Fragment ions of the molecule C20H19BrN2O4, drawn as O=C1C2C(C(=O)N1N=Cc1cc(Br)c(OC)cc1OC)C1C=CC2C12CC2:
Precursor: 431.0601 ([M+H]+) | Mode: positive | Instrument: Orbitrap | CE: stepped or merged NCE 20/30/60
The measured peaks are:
strong (>30%): 338.9971 [C13H12BrN2O4+]
medium (5-30%): 214.9700 [C8H8BrO2+] 226.9575 [C8H6BrNO2+] 241.9809 [C9H9BrNO2+] 123.0185 [C5H3N2O2+] 108.0566 [C7H8O+] 163.0625 [C9H9NO2+] 186.9749 [C7H8BrO+] 148.0389 [C8H6NO2+]
weak (<5%): 120.0439 [C7H6NO+] 431.0601 [C20H20BrN2O4+] 149.0593 [C9H9O2+]
